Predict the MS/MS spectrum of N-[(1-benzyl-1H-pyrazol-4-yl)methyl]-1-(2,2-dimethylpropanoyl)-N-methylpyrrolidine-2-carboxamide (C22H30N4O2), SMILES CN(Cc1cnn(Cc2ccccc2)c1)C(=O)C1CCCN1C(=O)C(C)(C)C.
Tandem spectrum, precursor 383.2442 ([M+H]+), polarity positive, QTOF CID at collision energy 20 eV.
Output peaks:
mz:91.055 int:4 (C7H7+)
mz:154.123 int:17 (C9H16NO+)
mz:171.092 int:100 (C11H11N2+)
mz:182.118 int:35 (C10H16NO2+)
Collision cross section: 195.6
